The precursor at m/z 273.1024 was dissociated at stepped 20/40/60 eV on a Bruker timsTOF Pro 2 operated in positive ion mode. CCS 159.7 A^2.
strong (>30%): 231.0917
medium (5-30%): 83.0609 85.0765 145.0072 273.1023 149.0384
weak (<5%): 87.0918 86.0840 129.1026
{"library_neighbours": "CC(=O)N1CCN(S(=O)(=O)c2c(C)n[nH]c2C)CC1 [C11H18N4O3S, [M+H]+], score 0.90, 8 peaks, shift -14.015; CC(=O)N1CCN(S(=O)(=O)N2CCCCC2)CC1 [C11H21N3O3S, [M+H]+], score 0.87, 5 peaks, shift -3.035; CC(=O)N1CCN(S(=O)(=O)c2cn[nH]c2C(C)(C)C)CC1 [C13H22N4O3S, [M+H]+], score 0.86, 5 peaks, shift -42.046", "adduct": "[M+H]+", "candidate_formulas": "C11H22Cl2O3 (+1.9 ppm), C10H16N4O3S (+3.0 ppm), C8H21N2O4PS (-3.1 ppm), C7H14F2N4O5 (+7.0 ppm), C13H18FO3P (-9.7 ppm); 32 CHNOPSFCl formulas within 10 ppm", "formula": "C10H16N4O3S", "precursor_ion": "C10H17N4O3S+", "rdbe": "5", "groups": "amide; sulfonamide; piperazine; pyrazole", "name": "1-{4-[(5-methyl-1H-pyrazol-4-yl)sulfonyl]piperazin-1-yl}ethan-1-one", "smiles": "CC(=O)N1CCN(S(=O)(=O)c2cn[nH]c2C)CC1"}
